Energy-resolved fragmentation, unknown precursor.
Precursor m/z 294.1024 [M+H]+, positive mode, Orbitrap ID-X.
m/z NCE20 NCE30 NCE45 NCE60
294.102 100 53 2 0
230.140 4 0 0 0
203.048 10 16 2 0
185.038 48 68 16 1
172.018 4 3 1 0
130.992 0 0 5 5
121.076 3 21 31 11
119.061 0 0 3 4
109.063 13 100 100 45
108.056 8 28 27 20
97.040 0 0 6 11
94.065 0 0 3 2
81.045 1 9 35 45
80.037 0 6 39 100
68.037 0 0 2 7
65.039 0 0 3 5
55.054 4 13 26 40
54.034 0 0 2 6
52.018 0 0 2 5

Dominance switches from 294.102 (C12H16N5O2S+) to 80.037 (C4H4N2+) across the collision energy range.
formula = C12H15N5O2S
smiles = CN(c1cnccn1)S(=O)(=O)c1cnn(C2CCC2)c1
